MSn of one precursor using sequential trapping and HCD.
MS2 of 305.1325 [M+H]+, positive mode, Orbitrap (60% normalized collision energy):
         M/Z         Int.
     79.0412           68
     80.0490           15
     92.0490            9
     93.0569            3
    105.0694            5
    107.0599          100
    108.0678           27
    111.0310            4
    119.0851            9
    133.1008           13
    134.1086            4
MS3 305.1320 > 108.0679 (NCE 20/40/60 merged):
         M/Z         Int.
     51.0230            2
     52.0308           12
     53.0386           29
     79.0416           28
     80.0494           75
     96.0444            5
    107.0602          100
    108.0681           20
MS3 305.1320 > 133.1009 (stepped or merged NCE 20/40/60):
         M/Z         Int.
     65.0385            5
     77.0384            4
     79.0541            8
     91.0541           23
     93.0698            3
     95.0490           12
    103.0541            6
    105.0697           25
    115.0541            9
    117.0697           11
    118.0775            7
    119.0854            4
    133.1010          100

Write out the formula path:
C16H21N2O2S+ -(C10H13O2S)-> C6H8N2+
C16H21N2O2S+ -(C6H8N2O2S)-> C10H13+
formula: C16H20N2O2S
name: (3-pyridylmethyl)[(2,3,4,5-tetramethylphenyl)sulfonyl]amine
smiles: Cc1cc(S(=O)(=O)NCc2cccnc2)c(C)c(C)c1C
